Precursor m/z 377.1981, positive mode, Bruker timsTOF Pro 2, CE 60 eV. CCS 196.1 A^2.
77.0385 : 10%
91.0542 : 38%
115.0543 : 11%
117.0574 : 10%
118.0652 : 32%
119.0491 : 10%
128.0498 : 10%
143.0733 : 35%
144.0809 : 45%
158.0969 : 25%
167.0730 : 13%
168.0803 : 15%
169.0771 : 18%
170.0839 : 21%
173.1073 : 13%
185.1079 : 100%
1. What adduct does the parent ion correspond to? [M+H]+
2. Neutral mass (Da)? 376.1899
3. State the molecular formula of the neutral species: C22H24N4O2
4. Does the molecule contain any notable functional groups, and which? urea; benzene ring; pyrazole
5. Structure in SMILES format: Cc1nn(-c2ccccc2)c(C)c1CN(C)C(=O)NC1COc2ccccc21
6. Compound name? 1-(2,3-dihydro-1-benzofuran-3-yl)-3-[(3,5-dimethyl-1-phenyl-1H-pyrazol-4-yl)methyl]-3-methylurea
